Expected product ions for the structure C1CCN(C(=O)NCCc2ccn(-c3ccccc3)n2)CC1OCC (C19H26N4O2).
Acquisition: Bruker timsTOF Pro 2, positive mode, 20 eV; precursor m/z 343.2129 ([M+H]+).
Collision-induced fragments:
84.0813 / 8.2 = C5H10N+
130.1236 / 68.6 = C7H16NO+
214.0983 / 100.0 = C12H12N3O+
343.2135 / 17.8 = C19H27N4O2+
